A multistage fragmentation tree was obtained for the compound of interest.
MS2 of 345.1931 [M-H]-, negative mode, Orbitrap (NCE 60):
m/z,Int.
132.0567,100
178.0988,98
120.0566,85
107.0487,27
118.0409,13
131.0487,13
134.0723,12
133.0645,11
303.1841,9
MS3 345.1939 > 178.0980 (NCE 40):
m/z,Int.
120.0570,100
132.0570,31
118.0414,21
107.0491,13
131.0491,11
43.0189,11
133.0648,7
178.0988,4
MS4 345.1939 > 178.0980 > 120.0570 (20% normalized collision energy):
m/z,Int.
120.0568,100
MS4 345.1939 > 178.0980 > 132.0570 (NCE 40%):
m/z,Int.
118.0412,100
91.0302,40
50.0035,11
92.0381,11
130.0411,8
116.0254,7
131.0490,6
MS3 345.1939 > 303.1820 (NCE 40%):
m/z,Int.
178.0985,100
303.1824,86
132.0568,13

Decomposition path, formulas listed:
C18H25N4O3- -(C9H13NO2)-> C9H12N3O- -(C3H6O)-> C6H6N3-
C18H25N4O3- -(C9H13NO2)-> C9H12N3O- -(C2H6O)-> C7H6N3-
C18H25N4O3- -(C2H2O)-> C16H23N4O2-
Formula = C18H26N4O3
Smiles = CC(=O)NC1(C(=O)Nc2ccc(N3CCOCC3)cn2)CCCCC1
